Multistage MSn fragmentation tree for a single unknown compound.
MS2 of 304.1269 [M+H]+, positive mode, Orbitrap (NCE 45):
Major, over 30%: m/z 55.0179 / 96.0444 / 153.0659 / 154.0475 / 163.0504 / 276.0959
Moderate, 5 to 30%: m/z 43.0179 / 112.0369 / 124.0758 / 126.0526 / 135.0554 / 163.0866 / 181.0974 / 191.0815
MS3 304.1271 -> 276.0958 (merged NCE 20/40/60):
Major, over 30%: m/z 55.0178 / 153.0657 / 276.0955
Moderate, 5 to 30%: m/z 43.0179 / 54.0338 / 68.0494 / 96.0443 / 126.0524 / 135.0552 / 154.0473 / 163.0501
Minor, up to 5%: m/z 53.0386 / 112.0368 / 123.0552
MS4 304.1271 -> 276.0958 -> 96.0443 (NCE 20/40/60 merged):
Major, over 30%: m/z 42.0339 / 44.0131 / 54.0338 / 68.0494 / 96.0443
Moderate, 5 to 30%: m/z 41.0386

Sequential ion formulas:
C13H17F3N3O2+ -(C2H4)-> C11H13F3N3O2+
What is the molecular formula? C13H16F3N3O2
2D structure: n1cn(CC(=O)N(C)CC(F)(F)F)c(=O)cc1C1CCC1
